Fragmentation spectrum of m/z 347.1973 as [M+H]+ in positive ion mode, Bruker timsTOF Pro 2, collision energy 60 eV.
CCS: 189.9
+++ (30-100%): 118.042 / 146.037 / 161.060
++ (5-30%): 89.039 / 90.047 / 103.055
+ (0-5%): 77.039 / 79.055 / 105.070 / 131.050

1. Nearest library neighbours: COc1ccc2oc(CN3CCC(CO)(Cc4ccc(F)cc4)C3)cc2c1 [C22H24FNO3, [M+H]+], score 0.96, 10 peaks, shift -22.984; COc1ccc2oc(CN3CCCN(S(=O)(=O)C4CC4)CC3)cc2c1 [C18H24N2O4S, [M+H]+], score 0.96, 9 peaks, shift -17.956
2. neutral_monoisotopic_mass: 346.1893
3. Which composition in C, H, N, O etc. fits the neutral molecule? C19H26N2O4
4. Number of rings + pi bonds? 8
5. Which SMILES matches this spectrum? COc1cccc2cc(CNC(C)(C)C(=O)N3CCC(O)CC3)oc12
